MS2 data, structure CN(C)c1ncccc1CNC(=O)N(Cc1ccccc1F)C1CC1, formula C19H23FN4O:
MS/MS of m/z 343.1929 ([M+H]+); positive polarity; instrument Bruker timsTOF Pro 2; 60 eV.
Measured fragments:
* 65.039,37
* 79.042,25
* 80.050,35
* 83.030,52
* 91.055,27
* 92.050,1000
* 94.065,64
* 108.068,68
* 108.081,37
* 109.045,560
* 118.065,24
* 119.061,45
* 120.068,27
* 121.076,50
* 123.092,182
* 135.092,421
